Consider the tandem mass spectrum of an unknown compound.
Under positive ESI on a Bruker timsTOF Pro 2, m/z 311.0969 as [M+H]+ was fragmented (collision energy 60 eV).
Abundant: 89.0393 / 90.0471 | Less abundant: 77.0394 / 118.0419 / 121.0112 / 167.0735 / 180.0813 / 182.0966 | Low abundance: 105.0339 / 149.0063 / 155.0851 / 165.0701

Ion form [M+H]+; neutral M computed as 311.0969 - 1.0073 = 310.0896.
Accurate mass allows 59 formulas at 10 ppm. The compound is C16H14N4OS (+2.6 ppm, 12 rings plus double bonds).
Interpretation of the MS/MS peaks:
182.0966 C13H12N+, loss of C3H3N3OS
180.0813 C13H10N+, loss of C3H5N3OS
167.0735 C12H9N+, loss of C4H6N3OS
149.0063 C8H5OS+, loss of C8H10N4
121.0112 C7H5S+, loss of C9H10N4O
90.0471 C7H6+, loss of C9H9N4OS
89.0393 C7H5+, loss of C9H10N4OS
77.0394 C6H5+, loss of C10H10N4OS; phenyl
Parts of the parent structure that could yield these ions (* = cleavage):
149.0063 *SCc1ccc(C(*)=O)cc1
121.0112 *SCc1ccc(*)cc1
90.0471 *Cc1ccc(*)cc1
89.0393 *Cc1ccc(*)cc1
Output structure c1ccccc1NC(=O)c1ccc(CSc2nnc[nH]2)cc1, formula C16H14N4OS.
